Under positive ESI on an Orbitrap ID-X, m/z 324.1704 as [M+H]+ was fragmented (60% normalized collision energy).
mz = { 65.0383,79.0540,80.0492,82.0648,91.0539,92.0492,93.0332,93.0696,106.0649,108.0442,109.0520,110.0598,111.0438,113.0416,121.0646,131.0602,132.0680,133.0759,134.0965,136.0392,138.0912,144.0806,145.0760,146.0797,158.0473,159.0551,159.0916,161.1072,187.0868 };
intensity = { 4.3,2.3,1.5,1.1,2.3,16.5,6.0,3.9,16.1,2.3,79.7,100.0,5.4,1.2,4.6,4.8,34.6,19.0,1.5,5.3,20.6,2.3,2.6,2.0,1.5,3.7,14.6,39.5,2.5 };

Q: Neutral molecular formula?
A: C19H21N3O2
Q: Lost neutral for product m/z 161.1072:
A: C9H9NO2
Q: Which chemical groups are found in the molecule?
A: urea, benzene ring, indole
Q: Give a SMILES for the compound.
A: CCOc1ccccc1NC(=O)Nc1cn(CC)c2ccccc12
